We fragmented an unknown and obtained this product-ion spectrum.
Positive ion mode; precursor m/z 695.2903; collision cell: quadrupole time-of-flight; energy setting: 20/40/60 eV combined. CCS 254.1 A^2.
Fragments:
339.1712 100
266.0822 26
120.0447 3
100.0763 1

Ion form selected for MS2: [2M+Na]+
exact_mass_neutral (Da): 336.1508
Proposed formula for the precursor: C34H48N4NaO6S2+
Write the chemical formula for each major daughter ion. 120.0447 C7H6NO+
Peak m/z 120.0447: C7H6NO+
Molecular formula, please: C17H24N2O3S
What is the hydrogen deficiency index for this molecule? 7
What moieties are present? amide, thioether, piperazine, furan
What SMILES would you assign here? CSc1ccc(C(=O)N2CCN(C(=O)CC3CCCC3)CC2)o1
